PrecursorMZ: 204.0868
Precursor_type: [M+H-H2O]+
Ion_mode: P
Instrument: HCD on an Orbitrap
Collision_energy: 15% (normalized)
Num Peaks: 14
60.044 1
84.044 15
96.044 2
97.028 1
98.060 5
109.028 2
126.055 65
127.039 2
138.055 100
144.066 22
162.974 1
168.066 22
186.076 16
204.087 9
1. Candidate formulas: C8H15NO6 (+0.7 ppm), C9H19NOS2 (-3.2 ppm)
2. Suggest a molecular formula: C8H15NO6
3. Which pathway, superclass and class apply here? Carbohydrates; Aminosugars and aminoglycosides; Aminosugars
4. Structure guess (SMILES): CC(=O)NC1C(O)OC(CO)C(O)C1O
5. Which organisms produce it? Homo sapiens, Escherichia coli, Caenorhabditis elegans
